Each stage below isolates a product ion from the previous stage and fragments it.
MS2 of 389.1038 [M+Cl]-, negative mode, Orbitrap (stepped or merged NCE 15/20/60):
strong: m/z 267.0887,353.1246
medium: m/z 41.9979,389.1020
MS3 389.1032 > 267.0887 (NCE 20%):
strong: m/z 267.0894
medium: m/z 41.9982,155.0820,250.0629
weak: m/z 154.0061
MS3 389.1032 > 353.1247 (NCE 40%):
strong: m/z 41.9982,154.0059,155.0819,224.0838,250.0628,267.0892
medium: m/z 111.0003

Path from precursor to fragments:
C17H23Cl2N2O4- -(C4H7ClO2)-> C13H16ClN2O2-
C17H23Cl2N2O4- -(ClH)-> C17H22ClN2O4-
{"formula": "C17H23ClN2O4", "smiles": "COC(=O)CCNC(=O)C(CC(C)C)NC(=O)c1ccc(Cl)cc1"}
